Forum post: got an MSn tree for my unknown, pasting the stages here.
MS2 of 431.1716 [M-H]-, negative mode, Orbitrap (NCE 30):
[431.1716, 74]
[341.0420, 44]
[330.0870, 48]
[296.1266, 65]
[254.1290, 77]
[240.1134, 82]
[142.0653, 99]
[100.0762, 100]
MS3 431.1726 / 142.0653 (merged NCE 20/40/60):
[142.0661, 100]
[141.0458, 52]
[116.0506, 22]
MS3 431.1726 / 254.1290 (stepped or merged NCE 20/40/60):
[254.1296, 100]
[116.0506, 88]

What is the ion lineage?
C24H23N4O4-, minus C14H15N3O4 gives C10H8N-
C24H23N4O4-, minus C9H7NO3 gives C15H16N3O-
Empirical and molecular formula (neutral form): C24H24N4O4
Canonical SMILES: CC(C)Cc1nnc(-c2cc3ccccc3n2CC(=O)NCc2ccc3c(c2)OCO3)o1
